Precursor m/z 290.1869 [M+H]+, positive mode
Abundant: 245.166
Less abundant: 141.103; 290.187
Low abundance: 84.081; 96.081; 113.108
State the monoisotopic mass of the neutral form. 289.1790. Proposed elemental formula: C16H23N3O2. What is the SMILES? CCc1ccc(NC(=O)CN2CCCCC2C(N)=O)cc1. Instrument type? Bruker timsTOF Pro 2. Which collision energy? 20 eV. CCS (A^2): 172.8.
